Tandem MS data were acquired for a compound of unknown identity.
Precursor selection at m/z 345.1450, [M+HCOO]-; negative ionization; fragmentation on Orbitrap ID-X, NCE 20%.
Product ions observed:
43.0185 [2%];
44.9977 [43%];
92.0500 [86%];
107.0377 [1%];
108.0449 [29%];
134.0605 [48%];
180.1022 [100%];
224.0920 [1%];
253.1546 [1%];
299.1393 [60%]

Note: [M+HCOO]- assumed; M = 345.1450 - 44.9982 = 300.1468 Da.
Candidate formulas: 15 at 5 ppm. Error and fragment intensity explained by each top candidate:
C12H21ClN6O +0.9 ppm, 84%
C15H22F2N2S -1.3 ppm, 100%
C11H21N6O2P +1.5 ppm, 84%
C17H20N2O3 -2.0 ppm, 100%
C10H20N8OS -4.3 ppm, 100%
Fragment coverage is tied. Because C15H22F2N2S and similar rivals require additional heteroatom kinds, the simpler C17H20N2O3 is chosen (-2.0 ppm; RDBE 9).
Peak-by-peak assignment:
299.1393 C17H19N2O3-, loss of formic acid from the adduct (CH2O2)
180.1022 C10H14NO2-, loss of C8H7NO3
134.0605 C8H8NO-, loss of C10H13NO4
108.0449 C6H6NO-, loss of C12H15NO4
92.0500 C6H6N-, loss of C12H15NO5
Substructures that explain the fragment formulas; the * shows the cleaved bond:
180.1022 *Nc1ccccc1OCCOCC
134.0605 *CCOc1ccccc1N*
108.0449 *Nc1ccccc1O*
92.0500 *Nc1ccccc1
Confirmed: CCOCCOc1ccccc1NC(=O)Nc1ccccc1 (C17H20N2O3).
